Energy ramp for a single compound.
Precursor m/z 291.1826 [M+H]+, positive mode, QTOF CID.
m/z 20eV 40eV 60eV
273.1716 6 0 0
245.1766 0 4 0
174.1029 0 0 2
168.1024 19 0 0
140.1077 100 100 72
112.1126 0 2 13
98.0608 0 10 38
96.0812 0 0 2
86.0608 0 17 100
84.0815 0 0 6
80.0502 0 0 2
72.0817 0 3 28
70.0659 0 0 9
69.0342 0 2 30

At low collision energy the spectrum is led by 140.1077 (C8H14NO+); at high energy, 86.0608 (C4H8NO+) takes over.
Fragments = 168.1024 C9H14NO2+; 140.1077 C8H14NO+; 112.1126 C7H14N+; 98.0608 C5H8NO+; 86.0608 C4H8NO+; 72.0817 C4H10N+; 69.0342 C4H5O+
Formula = C15H22N4O2
Smiles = CC(C)C(C(=O)Nc1cc(C2CC2)n[nH]1)N1CCCC1=O
